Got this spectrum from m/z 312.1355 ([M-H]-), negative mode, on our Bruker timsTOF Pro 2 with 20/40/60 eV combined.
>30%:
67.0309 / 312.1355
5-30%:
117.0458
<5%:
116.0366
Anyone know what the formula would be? C17H19N3O3. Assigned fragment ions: 67.0309 C3H3N2-. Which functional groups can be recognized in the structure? ester; amide; benzene ring; imidazole. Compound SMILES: CCOC(=O)c1ccc(-n2ccnc2)c(NC(=O)C2CCC2)c1. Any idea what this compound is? ethyl 3-cyclobutaneamido-4-(1H-imidazol-1-yl)benzoate.
